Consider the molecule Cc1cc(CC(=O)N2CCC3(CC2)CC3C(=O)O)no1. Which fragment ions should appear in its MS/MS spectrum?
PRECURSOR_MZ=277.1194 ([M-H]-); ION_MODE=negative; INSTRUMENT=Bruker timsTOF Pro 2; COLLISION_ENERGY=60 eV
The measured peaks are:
strong (>30%): 82.030
medium (5-30%): 107.050 94.027 107.048 108.012 154.086 97.040 96.046 109.039 118.029
weak (<5%): 183.052
